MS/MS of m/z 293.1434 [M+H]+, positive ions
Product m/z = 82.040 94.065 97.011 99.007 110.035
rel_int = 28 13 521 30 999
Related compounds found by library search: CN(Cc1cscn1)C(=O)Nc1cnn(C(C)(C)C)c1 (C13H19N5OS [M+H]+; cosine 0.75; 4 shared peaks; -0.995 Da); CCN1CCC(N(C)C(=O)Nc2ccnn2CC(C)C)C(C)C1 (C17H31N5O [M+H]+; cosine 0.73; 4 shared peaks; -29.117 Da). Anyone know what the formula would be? C14H20N4OS. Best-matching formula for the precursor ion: C14H21N4OS+. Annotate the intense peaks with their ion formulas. 110.035 C4H4N3O+; 97.011 C5H5S+. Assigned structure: CN(Cc1cccs1)C(=O)Nc1cnn(C(C)(C)C)c1. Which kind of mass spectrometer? Bruker timsTOF Pro 2. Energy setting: 40 eV. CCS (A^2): 173.1.
